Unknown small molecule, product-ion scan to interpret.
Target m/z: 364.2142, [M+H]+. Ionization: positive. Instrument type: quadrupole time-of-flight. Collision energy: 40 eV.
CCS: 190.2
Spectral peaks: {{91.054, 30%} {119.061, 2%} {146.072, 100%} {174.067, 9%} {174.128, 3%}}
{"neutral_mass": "363.2059", "precursor_ion": "C21H26N5O+", "fragments": "174.128 C12H16N+; 174.067 C9H8N3O+; 146.072 C8H8N3+; 91.054 C7H7+", "diagnostic_ions": "91.054 = benzyl/tropylium", "formula": "C21H25N5O", "groups": "amide, tertiary amine, nitrile, benzene ring, pyridine, piperidine", "smiles": "CN(CC(=O)NC1CCN(Cc2ccccc2)CC1)c1ccc(C#N)cn1"}
